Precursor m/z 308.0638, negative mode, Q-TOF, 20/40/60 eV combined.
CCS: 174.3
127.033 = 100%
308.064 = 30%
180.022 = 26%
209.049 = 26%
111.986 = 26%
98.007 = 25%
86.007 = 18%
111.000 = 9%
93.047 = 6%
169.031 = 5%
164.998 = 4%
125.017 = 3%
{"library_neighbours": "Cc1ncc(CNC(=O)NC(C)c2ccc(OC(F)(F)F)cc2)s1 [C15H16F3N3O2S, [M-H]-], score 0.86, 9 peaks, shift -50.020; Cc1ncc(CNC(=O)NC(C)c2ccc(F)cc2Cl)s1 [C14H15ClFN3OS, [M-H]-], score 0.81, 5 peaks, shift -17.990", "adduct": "[M-H]-", "candidate_formulas": "C9H13F2N5O3S (+1.2 ppm), C14H16ClN3OS (+2.6 ppm), C7H15F3N3O5P (+3.0 ppm); 63 CHNOPSFCl formulas within 10 ppm", "formula": "C14H16ClN3OS", "precursor_ion": "C14H15ClN3OS-", "smiles": "Cc1ncc(CNC(=O)NC(C)c2ccc(Cl)cc2)s1"}
